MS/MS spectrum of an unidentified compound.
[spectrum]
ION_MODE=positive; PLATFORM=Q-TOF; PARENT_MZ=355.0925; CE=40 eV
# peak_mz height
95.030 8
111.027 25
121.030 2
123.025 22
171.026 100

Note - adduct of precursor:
[M+H]+
What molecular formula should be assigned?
C16H16F2N2O3S
Structure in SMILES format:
O=C(CNC(=O)c1ccccc1OC(F)F)NCCc1cccs1
